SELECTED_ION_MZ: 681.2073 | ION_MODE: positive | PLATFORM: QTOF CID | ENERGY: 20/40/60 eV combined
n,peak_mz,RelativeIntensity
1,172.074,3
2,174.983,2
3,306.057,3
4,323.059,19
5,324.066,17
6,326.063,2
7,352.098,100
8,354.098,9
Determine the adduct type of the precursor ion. [2M+Na]+
Determine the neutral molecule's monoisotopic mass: 329.1086
Chemical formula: C18H19NO3S
Assign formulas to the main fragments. 352.098 C18H19NNaO3S+, 172.074 C9H11NNaO+
Proposed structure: CCS(=O)c1ccccc1C(=O)NC1c2ccccc2CC1O
Give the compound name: 2-(ethanesulfinyl)-N-[(1R,2S)-2-hydroxy-2,3-dihydro-1H-inden-1-yl]benzamide
